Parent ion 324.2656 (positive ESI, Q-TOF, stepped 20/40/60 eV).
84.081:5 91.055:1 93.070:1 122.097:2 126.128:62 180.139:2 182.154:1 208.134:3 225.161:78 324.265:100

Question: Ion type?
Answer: [M+H]+
Question: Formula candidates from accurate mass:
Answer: C15H34FN3O3 (-0.3 ppm), C11H33N9S (+1.1 ppm), C18H33N3O2 (+3.2 ppm), C13H34ClN7 (+5.9 ppm); 7 CHNOPSFCl formulas within 10 ppm
Question: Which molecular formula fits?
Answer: C18H33N3O2
Question: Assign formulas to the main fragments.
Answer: 225.161 C12H21N2O2+; 126.128 C8H16N+; 84.081 C5H10N+
Question: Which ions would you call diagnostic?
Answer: 84.081 = tetrahydropyridinium (piperidine type)
Question: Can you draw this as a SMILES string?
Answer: CC1CCN(CCN2CCC(C3OCCC3C(N)=O)CC2)CC1
